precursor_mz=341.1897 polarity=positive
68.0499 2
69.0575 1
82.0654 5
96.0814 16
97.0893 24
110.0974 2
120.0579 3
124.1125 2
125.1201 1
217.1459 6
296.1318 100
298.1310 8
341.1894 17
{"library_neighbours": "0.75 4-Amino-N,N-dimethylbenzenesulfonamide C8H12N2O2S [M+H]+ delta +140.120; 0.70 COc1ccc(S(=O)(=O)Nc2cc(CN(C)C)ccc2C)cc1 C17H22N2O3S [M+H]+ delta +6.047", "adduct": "[M+H]+", "formula": "C17H28N2O3S", "smiles": "CN(C)CC1CCN(CCOc2cccc(S(C)(=O)=O)c2)CC1", "instrument": "Bruker timsTOF Pro 2", "collision_energy": "stepped 20/40/60 eV", "ccs": "172.4"}
